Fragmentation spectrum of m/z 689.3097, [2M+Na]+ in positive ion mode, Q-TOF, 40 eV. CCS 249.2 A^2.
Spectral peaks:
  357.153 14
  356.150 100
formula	C16H20FN5O2
